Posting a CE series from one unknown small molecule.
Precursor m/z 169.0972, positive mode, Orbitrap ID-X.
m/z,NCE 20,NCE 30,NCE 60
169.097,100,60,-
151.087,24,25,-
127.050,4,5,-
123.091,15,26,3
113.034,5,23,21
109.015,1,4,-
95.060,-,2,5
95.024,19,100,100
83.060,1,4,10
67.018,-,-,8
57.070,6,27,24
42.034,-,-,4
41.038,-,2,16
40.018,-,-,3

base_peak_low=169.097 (C8H13N2O2+); base_peak_high=95.024 (C4H3N2O+)
So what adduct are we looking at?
[M+H]+
Formula:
C8H12N2O2
Structure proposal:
CC(C)Cn1ccc(C(=O)O)n1
Molecule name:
1-ISOBUTYL-1H-PYRAZOLE-3-CARBOXYLIC ACID
